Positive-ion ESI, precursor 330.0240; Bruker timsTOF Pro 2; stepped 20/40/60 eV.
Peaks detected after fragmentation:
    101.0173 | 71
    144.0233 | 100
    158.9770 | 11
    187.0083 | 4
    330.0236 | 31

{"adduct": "[M+H]+", "neutral_mass": "329.0156", "precursor_ion": "C13H14Cl2N3OS+", "fragments": "187.0083 C9H9Cl2+; 144.0233 C4H6N3OS+; 101.0173 C3H5N2S+", "formula": "C13H13Cl2N3OS", "rdbe": "8", "groups": "amide, benzene ring, aryl chloride", "smiles": "Cc1nnsc1C(=O)NC(C)(C)c1ccc(Cl)c(Cl)c1", "name": "N-[2-(3,4-dichlorophenyl)propan-2-yl]-4-methyl-1,2,3-thiadiazole-5-carboxamide"}
